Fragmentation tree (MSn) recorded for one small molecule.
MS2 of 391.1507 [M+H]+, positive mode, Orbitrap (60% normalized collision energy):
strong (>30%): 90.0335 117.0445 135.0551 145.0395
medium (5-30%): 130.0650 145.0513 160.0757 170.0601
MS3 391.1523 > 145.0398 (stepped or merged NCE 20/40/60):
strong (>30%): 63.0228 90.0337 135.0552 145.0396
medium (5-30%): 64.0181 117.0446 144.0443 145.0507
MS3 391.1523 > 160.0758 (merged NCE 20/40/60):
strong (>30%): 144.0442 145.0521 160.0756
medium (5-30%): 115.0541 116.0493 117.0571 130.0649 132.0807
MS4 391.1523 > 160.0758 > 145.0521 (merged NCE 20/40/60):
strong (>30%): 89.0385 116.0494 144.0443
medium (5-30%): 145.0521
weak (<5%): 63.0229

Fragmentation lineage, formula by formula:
C20H19N6O3+ -(C10H9N5O2)-> C10H10NO+ -(CH3)-> C9H7NO+
1. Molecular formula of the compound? C20H18N6O3
2. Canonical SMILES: COC(=O)C(Cc1c[nH]c2ccccc12)NC(=O)c1cccc(-n2cnnn2)c1
